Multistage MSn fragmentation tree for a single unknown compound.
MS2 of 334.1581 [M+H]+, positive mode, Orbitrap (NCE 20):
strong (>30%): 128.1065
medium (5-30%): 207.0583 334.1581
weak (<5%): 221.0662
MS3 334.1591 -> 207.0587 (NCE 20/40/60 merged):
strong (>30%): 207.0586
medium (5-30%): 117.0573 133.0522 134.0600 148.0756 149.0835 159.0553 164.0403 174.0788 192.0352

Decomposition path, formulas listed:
C17H24N3O2S+ -(C7H13NO)-> C10H11N2OS+
{"formula": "C17H23N3O2S", "smiles": "N(CCSc1ncc(-c2ccc(OC)cc2)[nH]1)C(=O)C(C)(C)C"}
